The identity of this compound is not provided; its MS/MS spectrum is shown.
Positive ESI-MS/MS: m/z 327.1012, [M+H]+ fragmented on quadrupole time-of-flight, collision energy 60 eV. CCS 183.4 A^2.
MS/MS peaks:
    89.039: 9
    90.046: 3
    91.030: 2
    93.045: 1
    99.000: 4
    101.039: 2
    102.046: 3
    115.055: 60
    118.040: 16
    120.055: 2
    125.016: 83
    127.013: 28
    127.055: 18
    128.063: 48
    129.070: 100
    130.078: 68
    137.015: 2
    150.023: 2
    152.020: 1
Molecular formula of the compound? C17H15ClN4O
What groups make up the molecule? amide; benzene ring; imidazole; aryl chloride
Suggested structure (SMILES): O=C(NC(c1ccc(Cl)cc1)C1CC1)c1nccn2ccnc12
